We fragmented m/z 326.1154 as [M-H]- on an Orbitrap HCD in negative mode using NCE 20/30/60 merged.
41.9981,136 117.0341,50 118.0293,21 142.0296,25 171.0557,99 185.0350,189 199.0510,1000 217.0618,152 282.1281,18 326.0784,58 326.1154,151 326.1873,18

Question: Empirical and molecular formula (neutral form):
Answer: C17H17N3O4
Question: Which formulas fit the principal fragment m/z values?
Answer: 199.0510 C11H7N2O2-, 185.0350 C10H5N2O2-, 171.0557 C10H7N2O-, 41.9981 CNO-
Question: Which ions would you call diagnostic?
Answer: 41.9981 = cyanate
Question: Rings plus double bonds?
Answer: 11
Question: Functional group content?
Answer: amide; benzene ring; furan; pyrimidine
Question: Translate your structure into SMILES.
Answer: O=C(Cn1cnc2c(oc3ccccc32)c1=O)NC1CCOCC1
